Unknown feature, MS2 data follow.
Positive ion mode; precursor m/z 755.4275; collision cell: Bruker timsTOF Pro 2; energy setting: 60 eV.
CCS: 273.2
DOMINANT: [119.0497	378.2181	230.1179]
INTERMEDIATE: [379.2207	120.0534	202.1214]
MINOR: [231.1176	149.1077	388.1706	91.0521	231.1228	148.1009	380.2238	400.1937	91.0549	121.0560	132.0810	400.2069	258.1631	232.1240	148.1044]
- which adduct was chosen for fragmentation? [2M+H]+
- Predicted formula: C23H27N3O2
- Inferred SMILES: Cc1ccc(C(=O)N2CCCC(C(=O)N3CCCC3c3ccncc3)C2)cc1
